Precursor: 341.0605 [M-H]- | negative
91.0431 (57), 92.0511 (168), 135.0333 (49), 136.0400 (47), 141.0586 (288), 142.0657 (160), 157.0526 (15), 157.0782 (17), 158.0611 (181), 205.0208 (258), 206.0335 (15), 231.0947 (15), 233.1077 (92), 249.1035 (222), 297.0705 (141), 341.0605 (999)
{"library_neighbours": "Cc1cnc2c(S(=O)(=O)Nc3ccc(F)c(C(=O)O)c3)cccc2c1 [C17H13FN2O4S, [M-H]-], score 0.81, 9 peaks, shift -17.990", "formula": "C17H14N2O4S", "precursor_ion": "C17H13N2O4S-", "smiles": "Cc1cc(S(=O)(=O)Nc2cccc(C(=O)O)c2)c2ncccc2c1", "name": "3-(6-methylquinoline-8-sulfonamido)benzoic acid", "instrument": "Bruker timsTOF Pro 2", "collision_energy": "20/40/60 eV combined", "ccs": "176.1"}
